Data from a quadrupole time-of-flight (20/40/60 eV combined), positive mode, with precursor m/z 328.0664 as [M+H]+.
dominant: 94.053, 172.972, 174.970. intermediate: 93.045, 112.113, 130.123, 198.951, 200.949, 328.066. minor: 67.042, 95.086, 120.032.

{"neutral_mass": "327.0582", "precursor_ion": "C13H19BrN3O2+", "formula": "C13H18BrN3O2", "smiles": "O=C(NCC1(O)CCCCC1)Nc1ccncc1Br"}
